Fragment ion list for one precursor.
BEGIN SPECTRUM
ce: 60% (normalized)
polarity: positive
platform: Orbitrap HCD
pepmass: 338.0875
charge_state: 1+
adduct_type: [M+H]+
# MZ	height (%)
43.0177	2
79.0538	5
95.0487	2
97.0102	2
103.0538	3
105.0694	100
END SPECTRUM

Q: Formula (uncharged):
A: C16H19NO3S2
Q: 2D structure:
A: CC(=O)c1ccc(CCNS(=O)(=O)Cc2cccc(C)c2)s1
Q: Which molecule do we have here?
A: N-(2-(5-acetylthiophen-2-yl)ethyl)-1-(m-tolyl)methanesulfonamide
